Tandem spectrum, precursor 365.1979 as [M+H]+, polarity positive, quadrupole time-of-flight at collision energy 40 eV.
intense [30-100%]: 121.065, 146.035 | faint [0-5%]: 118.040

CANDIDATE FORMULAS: C13H26ClFN8O (+1.1 ppm), C21H24N4O2 (+1.9 ppm), C14H21FN10O (+6.2 ppm), C15H29ClN4O4 (+7.9 ppm), C21H29FO2S (+9.3 ppm); 50 CHNOPSFCl formulas within 10 ppm
FORMULA: C21H24N4O2
PRECURSOR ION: C21H25N4O2+
SMILES: COc1ccc(C2(CNC(=O)c3cnn4cccnc34)CCCCC2)cc1
